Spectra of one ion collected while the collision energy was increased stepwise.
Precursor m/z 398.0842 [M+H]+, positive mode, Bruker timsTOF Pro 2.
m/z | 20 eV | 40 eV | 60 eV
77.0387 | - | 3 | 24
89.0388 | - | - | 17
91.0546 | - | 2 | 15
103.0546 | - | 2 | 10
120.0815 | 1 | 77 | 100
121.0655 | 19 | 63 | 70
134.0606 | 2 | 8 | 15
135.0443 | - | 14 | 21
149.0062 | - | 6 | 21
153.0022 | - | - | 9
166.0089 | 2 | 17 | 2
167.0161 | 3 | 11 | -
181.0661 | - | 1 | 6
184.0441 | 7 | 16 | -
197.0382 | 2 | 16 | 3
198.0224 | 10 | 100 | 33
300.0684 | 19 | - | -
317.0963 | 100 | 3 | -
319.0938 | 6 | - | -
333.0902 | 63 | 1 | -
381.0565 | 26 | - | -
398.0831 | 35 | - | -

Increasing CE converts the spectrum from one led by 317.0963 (C16H17N2O3S+) to one led by 120.0815 (C8H10N+).
Formula: C16H19N3O5S2
Smiles: Cc1cc(CNC(=O)c2ccc(S(N)(=O)=O)c(C)c2)ccc1S(N)(=O)=O
